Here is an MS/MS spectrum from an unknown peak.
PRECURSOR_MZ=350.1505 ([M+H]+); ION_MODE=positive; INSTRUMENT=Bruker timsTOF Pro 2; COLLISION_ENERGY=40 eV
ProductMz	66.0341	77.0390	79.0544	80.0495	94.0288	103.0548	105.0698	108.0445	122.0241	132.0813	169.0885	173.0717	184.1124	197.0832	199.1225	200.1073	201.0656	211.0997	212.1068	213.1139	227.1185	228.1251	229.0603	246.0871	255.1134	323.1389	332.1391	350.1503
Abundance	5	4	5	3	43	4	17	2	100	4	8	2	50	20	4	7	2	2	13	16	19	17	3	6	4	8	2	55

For [M+H]+ the neutral molecule weighs 350.1505 - 1.0073 = 349.1432.
10 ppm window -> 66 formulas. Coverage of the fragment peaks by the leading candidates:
C17H20FN3O4 -1.6 ppm, 100%
C20H19N3O3 +1.7 ppm, 100%
C15H20ClN7O +4.1 ppm, 100%
C14H20N7O2P +4.6 ppm, 100%
Tie-break: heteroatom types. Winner C20H19N3O3 (+1.7 ppm, RDBE 13); runner-up C17H20FN3O4 needs more element kinds.
The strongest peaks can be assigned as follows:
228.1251 C14H16N2O+, loss of C6H4NO2
227.1185 C14H15N2O+, loss of C6H5NO2
197.0832 C13H11NO+, loss of C7H9N2O2
184.1124 C13H14N+, loss of C7H6N2O3
122.0241 C6H4NO2+, loss of C14H16N2O
105.0698 C8H9+, loss of C12H11N3O3
94.0288 C5H4NO+, loss of C15H16N2O2
Compound: N-{[2-(2,3-dimethylphenoxy)pyridin-4-yl]methyl}-2-oxo-1,2-dihydropyridine-4-carboxamide. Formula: C20H19N3O3. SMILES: [nH]1ccc(C(=O)NCc2ccnc(Oc3cccc(C)c3C)c2)cc1=O.
